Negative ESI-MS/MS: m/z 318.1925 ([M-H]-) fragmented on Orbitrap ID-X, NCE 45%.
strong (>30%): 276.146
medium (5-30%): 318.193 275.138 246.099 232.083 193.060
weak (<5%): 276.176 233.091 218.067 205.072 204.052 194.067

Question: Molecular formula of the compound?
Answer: C16H25N5O2
Question: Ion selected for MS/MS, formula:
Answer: C16H24N5O2-
Question: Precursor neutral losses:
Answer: C3H6 (propene) to 276.146
Question: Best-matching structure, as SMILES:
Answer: CC(C)n1c(NC2CCCCC2)nc2c1c(=O)n(C)c(=O)n2C
Question: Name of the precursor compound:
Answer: 8-(cyclohexylamino)-7-isopropyl-1,3-dimethyl-3,7-dihydro-1H-purine-2,6-dione
